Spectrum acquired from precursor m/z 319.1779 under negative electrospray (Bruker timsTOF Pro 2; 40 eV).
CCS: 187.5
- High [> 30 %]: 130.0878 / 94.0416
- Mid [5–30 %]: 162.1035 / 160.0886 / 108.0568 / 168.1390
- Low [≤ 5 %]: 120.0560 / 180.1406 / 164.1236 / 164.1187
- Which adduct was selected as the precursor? [M-H]-
- What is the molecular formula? C16H24N4O3
- Structure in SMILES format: CC(C)CC(NC(=O)C1CCN(c2cnccn2)CC1)C(=O)O
